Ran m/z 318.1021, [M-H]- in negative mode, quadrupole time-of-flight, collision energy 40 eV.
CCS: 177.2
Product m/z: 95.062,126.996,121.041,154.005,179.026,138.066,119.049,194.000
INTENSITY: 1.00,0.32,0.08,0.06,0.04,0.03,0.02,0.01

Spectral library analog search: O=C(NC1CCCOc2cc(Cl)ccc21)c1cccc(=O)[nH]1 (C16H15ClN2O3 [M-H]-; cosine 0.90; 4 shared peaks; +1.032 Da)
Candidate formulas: C9H17F4N5OS (+1.2 ppm), C16H18ClN3O2 (+1.9 ppm), C9H21NO11 (-6.5 ppm), C11H15F6N3O (-8.0 ppm), C11H16ClF2N7 (-9.4 ppm); 54 CHNOPSFCl formulas within 10 ppm
Deduce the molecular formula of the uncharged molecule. C16H18ClN3O2
What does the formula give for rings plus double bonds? 9
Structure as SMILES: Cc1cc(CC(=O)NC2CCCOc3cc(Cl)ccc32)n[nH]1
